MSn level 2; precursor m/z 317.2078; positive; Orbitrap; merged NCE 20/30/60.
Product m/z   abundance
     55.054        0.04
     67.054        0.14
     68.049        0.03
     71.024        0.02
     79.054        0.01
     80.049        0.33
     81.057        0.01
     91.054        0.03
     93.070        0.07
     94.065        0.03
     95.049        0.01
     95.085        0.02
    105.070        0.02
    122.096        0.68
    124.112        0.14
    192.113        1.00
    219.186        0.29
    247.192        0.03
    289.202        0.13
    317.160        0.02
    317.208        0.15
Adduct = [M+H]+
Neutral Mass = 316.2012
Formula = C16H24N6O
Groups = tertiary amine; piperidine; pyrrolidine
Smiles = CC(C)(C)c1cn(C2CC3CCC(C2)N3Cc2nnco2)nn1
